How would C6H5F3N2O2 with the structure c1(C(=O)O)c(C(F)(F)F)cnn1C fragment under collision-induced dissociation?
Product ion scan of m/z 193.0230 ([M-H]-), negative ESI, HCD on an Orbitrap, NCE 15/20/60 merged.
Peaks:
  ion 62.0031: 23
  ion 82.0093: 68
  ion 102.0156: 400
  ion 106.9984: 41
  ion 122.0218: 708
  ion 149.0326: 999
  ion 193.0225: 22
